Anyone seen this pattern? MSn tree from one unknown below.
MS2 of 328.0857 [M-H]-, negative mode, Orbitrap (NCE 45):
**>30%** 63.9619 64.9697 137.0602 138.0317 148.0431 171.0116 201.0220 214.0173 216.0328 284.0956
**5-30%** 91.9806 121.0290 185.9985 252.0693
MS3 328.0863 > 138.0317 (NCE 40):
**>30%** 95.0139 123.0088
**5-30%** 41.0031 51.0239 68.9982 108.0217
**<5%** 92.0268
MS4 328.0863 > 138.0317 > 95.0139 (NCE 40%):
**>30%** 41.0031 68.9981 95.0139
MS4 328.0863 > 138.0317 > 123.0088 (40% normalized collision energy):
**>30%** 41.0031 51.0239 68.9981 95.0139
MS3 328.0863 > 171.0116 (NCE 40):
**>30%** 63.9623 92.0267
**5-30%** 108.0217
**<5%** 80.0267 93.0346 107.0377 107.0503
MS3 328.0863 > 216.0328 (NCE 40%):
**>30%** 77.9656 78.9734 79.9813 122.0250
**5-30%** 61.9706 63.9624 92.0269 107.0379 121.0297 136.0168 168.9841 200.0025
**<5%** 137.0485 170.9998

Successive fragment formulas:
C14H18NO6S- -(C7H11NO3)-> C7H7O3S-
C14H18NO6S- -(C6H8O2)-> C8H10NO4S-
formula	C14H19NO6S
smiles	COc1ccc(S(=O)(=O)N2CCC(C(=O)O)CC2)c(OC)c1
